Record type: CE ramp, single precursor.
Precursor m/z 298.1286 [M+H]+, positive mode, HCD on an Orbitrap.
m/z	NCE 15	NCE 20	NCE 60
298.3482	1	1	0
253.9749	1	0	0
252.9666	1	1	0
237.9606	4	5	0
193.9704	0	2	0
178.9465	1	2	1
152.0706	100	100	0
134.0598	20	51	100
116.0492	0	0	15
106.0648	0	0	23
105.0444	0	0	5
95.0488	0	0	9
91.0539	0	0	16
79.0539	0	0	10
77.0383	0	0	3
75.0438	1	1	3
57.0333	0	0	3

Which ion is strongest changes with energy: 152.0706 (C8H10NO2+) at the low end, 134.0598 (C8H8NO+) at the high end.
{"fragments": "152.0706 C8H10NO2+, 134.0598 C8H8NO+, 116.0492 C8H6N+, 106.0648 C7H8N+, 91.0539 C7H7+", "formula": "C14H19NO6", "smiles": "CNc1ccccc1C(=O)OC1OC(C)C(O)C(O)C1O", "name": "(3,4,5-trihydroxy-6-methyloxan-2-yl) 2-(methylamino)benzoate"}
